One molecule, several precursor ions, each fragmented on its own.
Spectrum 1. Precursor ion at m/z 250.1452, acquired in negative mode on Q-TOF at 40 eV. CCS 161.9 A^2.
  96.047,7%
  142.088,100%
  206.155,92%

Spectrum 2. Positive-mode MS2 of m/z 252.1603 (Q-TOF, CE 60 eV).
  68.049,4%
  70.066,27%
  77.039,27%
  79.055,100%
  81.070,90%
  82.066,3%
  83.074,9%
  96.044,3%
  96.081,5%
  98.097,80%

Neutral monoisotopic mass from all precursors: 251.1525 from 250.1452 as [M-H]-, 251.1530 from 252.1603 as [M+H]+.
{"formula": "C14H21NO3", "fragments": "from the [M+H]+ precursor, 98.097 C6H12N+, 81.070 C6H9+, 79.055 C6H7+, 77.039 C6H5+, 70.066 C4H8N+", "smiles": "CC1(C(=O)O)CCCN(C(=O)C2CC=CCC2)C1"}
